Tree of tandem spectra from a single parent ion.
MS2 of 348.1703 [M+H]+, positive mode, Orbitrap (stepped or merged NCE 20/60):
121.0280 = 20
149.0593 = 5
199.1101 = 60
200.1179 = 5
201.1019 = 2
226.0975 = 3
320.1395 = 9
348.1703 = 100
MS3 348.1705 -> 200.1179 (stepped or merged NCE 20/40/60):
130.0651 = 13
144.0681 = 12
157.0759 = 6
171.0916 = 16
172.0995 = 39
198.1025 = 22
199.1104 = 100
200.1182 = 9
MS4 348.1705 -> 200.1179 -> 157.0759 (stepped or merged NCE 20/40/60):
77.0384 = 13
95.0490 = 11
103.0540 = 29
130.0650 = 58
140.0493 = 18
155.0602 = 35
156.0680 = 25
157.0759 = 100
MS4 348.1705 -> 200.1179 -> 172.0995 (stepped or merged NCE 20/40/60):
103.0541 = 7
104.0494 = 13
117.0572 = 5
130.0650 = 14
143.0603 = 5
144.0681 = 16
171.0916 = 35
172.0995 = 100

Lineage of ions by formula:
C21H22N3O2+ -(C9H8O2)-> C12H14N3+ -(C2H5N)-> C10H9N2+
C21H22N3O2+ -(C9H8O2)-> C12H14N3+ -(CH2N)-> C11H12N2+
{"formula": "C21H21N3O2", "smiles": "CCOc1ccc(C(=O)Nc2cccc(-c3cnc4n3CCC4)c2)cc1"}
